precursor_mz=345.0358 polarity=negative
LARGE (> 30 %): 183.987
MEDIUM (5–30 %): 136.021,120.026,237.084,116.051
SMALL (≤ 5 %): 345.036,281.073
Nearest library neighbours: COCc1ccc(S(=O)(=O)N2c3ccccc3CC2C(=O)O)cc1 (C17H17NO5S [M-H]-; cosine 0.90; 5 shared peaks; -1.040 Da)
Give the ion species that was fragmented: [M-H]-
Monoisotopic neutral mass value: 346.0424
Which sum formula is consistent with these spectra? C16H11FN2O4S
Formula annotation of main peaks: 183.987 C7H3FNO2S-, 120.026 C7H3FN-, 116.051 C8H6N-
Proposed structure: N#Cc1ccc(S(=O)(=O)N2c3ccccc3CC2C(=O)O)cc1F
Instrument: Bruker timsTOF Pro 2
Energy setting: 20 eV
Collision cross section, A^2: 173.0
